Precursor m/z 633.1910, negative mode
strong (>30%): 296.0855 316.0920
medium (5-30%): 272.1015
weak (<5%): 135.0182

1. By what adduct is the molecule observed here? [2M-H]-
2. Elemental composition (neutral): C13H14F3N3O3
3. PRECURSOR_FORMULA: C26H27F6N6O6-
4. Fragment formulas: 316.0920 C13H13F3N3O3-; 296.0855 C13H12F2N3O3-; 272.1015 C12H13F3N3O-
5. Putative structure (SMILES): O=C(c1[nH]ncc1C(F)(F)F)N1CCC2(C(=O)O)CCCC12
6. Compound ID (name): rac-(3aR,6aS)-1-[4-(trifluoromethyl)-1H-pyrazole-5-carbonyl]-octahydrocyclopenta[b]pyrrole-3a-carboxylic acid
7. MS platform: Bruker timsTOF Pro 2
8. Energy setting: stepped 20/40/60 eV
9. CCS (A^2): 223.8
